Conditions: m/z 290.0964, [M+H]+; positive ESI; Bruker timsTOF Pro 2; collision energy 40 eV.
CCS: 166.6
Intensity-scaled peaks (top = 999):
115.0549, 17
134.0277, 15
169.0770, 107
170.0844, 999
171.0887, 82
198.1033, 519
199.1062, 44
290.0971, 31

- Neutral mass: 289.0885
- Report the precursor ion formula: C14H16N3O2S+
- Formula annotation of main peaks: 198.1033 C12H12N3+; 170.0844 C11H10N2+; 169.0770 C11H9N2+
- m/z 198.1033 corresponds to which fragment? C12H12N3+
- Interpret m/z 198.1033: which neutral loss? C2H4O2S
- Provide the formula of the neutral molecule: C14H15N3O2S
- How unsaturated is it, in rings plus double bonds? 9
- Which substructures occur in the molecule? sulfonamide; benzene ring; pyrimidine
- SMILES: O=S1(=O)CCCN1Cc1cccc(-c2cncnc2)c1
- Name: 2-{[3-(pyrimidin-5-yl)phenyl]methyl}-1lambda6,2-thiazolidine-1,1-dione
